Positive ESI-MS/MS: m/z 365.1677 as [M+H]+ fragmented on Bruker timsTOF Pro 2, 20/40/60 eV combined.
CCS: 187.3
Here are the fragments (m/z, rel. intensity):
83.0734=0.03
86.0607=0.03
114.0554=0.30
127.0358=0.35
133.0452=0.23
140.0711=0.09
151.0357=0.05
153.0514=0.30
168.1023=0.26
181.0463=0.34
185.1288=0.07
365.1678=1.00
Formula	C19H22F2N2O3
Name	2-(2,6-difluorophenyl)-N-[1-(2-oxooxolan-3-yl)piperidin-4-yl]cyclopropane-1-carboxamide
Smiles	O=C(NC1CCN(C2CCOC2=O)CC1)C1CC1c1c(F)cccc1F
